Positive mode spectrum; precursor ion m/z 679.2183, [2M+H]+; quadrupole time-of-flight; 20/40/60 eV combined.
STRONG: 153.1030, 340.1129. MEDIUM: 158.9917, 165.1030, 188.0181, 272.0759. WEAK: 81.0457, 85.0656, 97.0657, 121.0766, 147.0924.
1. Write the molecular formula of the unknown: C15H18FN3O3S
2. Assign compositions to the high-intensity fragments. 188.0181 C7H7FNO2S+
3. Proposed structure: O=S(=O)(NCC1CCCOC1c1cn[nH]c1)c1ccccc1F
